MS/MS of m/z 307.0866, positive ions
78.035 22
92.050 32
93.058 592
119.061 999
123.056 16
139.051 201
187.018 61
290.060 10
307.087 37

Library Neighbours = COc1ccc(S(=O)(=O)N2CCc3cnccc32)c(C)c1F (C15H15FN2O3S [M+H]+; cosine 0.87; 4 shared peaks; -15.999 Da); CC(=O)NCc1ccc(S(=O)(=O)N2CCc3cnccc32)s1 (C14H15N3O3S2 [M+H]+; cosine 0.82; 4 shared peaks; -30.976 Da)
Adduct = [M+H]+
Formula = C13H14N4O3S
Precursor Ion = C13H15N4O3S+
Smiles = c12cnccc1N(S(=O)(=O)c1cc(C(N)=O)n(C)c1)CC2
Instrument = Bruker timsTOF Pro 2
Collision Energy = 40 eV
Ccs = 172.3
